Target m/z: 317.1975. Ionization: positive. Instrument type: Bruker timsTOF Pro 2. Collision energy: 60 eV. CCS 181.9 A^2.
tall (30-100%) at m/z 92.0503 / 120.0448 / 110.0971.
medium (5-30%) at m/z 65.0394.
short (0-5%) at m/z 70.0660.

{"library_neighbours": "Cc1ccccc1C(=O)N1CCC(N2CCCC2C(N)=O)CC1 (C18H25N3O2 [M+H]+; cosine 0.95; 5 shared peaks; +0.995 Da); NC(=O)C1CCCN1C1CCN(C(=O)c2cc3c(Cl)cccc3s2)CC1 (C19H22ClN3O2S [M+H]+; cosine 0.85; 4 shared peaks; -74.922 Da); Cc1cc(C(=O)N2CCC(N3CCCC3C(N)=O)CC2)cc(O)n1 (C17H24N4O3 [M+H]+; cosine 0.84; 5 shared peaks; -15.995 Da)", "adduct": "[M+H]+", "formula": "C17H24N4O2", "fragments": "120.0448 C7H6NO+, 110.0971 C7H12N+, 92.0503 C6H6N+, 70.0660 C4H8N+, 65.0394 C5H5+", "diagnostic_ions": "70.0660 = pyrrolinium (proline/pyrrolidine immonium)", "smiles": "Cc1ccncc1C(=O)N1CCC(N2CCCC2C(N)=O)CC1", "name": "1-[1-(4-methylpyridine-3-carbonyl)piperidin-4-yl]pyrrolidine-2-carboxamide"}
